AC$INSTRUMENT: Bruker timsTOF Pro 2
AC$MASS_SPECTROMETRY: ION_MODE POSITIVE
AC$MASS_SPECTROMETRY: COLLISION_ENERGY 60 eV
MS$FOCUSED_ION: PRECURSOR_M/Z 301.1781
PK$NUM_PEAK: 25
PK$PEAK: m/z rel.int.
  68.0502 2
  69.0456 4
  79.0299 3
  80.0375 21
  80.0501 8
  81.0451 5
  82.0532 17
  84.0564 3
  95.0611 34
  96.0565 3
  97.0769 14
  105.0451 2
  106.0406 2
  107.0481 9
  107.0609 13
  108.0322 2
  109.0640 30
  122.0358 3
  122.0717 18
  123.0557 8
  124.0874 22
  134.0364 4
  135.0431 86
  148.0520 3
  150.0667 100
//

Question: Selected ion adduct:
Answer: [M+H]+
Question: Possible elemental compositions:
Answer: C12H21FN6O2 (-0.6 ppm), C15H20N6O (+3.2 ppm), C14H27F3OS (-8.8 ppm); 22 CHNOPSFCl formulas within 10 ppm
Question: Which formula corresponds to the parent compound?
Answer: C15H20N6O
Question: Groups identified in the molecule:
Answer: urea, pyrazole, pyrimidine
Question: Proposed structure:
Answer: CCc1ncc(NC(=O)Nc2cnn(C3CCCC3)c2)cn1
